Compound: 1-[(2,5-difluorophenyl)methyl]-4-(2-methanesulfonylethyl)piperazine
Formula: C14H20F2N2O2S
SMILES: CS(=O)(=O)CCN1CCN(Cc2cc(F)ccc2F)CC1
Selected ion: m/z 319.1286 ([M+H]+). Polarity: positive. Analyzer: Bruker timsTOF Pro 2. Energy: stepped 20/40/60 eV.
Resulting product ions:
70.065(6)[C4H8N+] 84.068(7)[C4H8N2+] 84.081(4)[C5H10N+] 101.020(3) 113.108(17)[C6H13N2+] 127.036(56)[C7H5F2+] 150.059(12)[C5H12NO2S+] 170.078(9)[C9H10F2N+] 182.078(5)[C10H10F2N+] 213.120(5)[C11H15F2N2+] 225.120(11)[C12H15F2N2+] 319.129(100)[C14H21F2N2O2S+]
Ion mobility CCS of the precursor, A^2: 163.6
